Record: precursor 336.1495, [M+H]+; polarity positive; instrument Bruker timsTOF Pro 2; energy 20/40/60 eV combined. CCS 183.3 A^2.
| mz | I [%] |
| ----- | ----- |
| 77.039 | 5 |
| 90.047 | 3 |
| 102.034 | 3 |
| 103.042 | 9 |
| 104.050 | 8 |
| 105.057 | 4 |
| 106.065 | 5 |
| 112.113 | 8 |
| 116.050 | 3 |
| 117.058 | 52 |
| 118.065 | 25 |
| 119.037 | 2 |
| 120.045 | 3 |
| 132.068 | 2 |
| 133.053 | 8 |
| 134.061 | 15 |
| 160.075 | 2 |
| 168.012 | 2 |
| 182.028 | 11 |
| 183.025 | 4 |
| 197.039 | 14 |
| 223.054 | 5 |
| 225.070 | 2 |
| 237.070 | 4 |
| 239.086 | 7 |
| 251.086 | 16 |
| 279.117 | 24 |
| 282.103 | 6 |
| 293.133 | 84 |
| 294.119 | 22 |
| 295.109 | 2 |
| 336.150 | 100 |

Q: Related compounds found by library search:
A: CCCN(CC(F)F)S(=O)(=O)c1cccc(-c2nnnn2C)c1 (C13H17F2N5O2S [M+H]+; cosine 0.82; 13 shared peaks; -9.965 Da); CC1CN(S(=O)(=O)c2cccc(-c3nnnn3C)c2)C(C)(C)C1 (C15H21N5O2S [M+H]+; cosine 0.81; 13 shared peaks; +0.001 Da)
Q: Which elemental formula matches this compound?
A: C15H21N5O2S
Q: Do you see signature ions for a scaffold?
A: 77.039 = phenyl
Q: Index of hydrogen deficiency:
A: 8
Q: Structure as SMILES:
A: CC(C)N(C1CCC1)S(=O)(=O)c1cccc(-c2nnnn2C)c1
